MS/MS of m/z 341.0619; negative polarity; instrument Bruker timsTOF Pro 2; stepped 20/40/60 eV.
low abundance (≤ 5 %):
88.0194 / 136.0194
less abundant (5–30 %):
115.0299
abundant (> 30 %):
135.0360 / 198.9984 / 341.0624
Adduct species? [M-H]-. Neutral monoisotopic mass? 342.0686. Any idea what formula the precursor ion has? C14H14FN2O5S-. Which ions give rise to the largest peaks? 198.9984 C7H4FN2O2S-. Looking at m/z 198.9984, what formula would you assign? C7H4FN2O2S-. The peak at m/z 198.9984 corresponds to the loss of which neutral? C7H10O3. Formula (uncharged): C14H15FN2O5S. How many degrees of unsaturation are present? 8. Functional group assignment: carboxylic acid, nitrile, sulfonamide, benzene ring, aryl fluoride. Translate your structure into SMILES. C1(CNS(=O)(=O)c2ccc(C#N)c(F)c2)(C(=O)O)CCOCC1.
